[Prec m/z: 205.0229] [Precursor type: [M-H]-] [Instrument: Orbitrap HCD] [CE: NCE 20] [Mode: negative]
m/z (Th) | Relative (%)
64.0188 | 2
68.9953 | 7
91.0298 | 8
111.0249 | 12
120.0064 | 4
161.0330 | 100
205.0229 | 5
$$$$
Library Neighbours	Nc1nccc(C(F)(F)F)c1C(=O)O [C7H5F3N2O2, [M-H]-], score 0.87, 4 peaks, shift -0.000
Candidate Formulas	C7H5F3N2O2 (-0.7 ppm), C12H8ClF (+1.6 ppm), C8H9F2O2P (-3.1 ppm); 6 CHNOPSFCl formulas within 5 ppm
Formula	C7H5F3N2O2
Fragments	161.0330 C6H4F3N2-; 91.0298 C5H3N2-; 68.9953 CF3-
Rdbe	5
Smiles	Cc1cc(C(=O)O)nc(C(F)(F)F)n1
